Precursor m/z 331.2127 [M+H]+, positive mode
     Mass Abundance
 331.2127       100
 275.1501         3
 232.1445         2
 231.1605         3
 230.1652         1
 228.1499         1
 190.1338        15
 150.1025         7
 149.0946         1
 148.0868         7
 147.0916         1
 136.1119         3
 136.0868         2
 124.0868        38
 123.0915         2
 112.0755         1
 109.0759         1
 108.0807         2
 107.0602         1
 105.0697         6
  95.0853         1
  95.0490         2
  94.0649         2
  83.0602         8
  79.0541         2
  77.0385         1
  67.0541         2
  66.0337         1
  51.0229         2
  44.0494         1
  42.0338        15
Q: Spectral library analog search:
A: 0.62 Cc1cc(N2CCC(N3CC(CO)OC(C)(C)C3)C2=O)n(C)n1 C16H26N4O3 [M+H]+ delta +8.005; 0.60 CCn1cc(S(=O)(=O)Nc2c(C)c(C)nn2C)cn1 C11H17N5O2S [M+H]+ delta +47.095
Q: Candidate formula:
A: C18H26N4O2
Q: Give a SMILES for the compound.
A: c1c(C)nc(C)nc1N1C2CCC1CC1(C2)CN(C)C(=O)C(C)O1
Q: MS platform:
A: Orbitrap ID-X, MSn scans merged into one pseudo-MS2
Q: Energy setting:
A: merged NCE 20/40/60/75
